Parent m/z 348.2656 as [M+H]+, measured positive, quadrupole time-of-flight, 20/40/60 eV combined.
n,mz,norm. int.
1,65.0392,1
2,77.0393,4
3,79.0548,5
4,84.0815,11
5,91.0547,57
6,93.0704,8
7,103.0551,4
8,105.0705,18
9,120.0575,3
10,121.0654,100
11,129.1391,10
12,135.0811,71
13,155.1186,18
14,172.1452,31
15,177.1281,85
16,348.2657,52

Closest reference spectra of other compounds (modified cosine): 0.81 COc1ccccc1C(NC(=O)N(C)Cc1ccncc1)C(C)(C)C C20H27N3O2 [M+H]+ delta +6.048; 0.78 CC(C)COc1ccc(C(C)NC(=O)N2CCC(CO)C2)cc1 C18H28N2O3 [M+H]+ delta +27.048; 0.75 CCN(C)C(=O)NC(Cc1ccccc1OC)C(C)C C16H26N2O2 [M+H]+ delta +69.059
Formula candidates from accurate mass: C18H38NO3P (-1.7 ppm), C20H33N3O2 (+3.0 ppm), C13H30FN9O (+7.5 ppm); 10 CHNOPSFCl formulas within 10 ppm
Which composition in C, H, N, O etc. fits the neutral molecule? C20H33N3O2
Elemental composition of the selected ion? C20H34N3O2+
Major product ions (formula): 177.1281 C12H17O+; 121.0654 C8H9O+; 91.0547 C7H7+
Structure, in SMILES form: O=C(NC(c1ccccc1OC)C(C)(C)C)N1CCC(CN(C)C)C1
